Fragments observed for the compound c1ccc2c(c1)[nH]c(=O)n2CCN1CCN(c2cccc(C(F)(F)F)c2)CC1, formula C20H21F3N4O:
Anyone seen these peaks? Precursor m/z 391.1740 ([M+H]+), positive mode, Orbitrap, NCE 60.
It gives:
dominant (30-100%): 119.0603 [C7H7N2+], 161.0711 [C9H9N2O+] | intermediate (5-30%): 84.0806 [C5H10N+], 133.0760 [C8H9N2+] | minor (0-5%): 172.0371 [C8H5F3N+], 200.0686 [C10H9F3N+], 228.0880 [C11H11F3N2+]
